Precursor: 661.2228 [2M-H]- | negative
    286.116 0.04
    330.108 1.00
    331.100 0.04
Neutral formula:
C14H16F3N3O3
Precursor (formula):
C28H31F6N6O6-
Which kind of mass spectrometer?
Bruker timsTOF Pro 2
Which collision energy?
20 eV
Collision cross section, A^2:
244.2
